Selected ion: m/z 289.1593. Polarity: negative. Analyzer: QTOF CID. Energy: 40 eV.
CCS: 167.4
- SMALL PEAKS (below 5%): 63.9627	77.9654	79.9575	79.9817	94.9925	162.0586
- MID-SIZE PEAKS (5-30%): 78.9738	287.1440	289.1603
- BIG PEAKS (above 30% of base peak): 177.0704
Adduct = [M-H]-
Formula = C13H26N2O3S
Smiles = CC1(CO)CCCC1NS(=O)(=O)N1CCCCCC1
